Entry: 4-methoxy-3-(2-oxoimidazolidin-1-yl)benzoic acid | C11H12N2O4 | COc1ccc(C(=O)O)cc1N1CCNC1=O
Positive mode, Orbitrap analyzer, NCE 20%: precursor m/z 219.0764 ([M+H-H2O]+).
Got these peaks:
BEGIN PEAKS
(133.0518 3%) "C8H7NO+"
(148.0753 5%) "C9H10NO+"
(159.0065 11%)
(176.0580 9%) "C9H8N2O2+"
(191.0813 14%) "C10H11N2O2+"
(219.0764 100%) "C11H11N2O3+"
END PEAKS
